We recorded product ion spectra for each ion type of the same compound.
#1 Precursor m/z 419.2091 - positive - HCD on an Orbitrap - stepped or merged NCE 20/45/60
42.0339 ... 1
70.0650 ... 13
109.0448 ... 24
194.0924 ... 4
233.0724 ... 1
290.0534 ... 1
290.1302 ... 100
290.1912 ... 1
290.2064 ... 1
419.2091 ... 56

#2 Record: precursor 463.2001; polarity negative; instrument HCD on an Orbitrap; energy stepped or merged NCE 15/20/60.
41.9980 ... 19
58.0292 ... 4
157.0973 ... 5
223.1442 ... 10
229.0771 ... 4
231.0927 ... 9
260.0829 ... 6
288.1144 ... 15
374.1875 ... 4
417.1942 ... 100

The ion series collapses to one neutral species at 418.2018 from 419.2091 as [M+H]+, 418.2019 from 463.2001 as [M+HCOO]-.
Formula	C21H27FN4O4
Fragments	from the [M+H]+ precursor, 290.1302 C15H17FN3O2+, 194.0924 C9H12N3O2+, 109.0448 C7H6F+, 70.0650 C4H8N+
Smiles	c1(CN2C(=O)NC3(CCN(CC(=O)NCC4CCCO4)CC3)C2=O)ccc(F)cc1
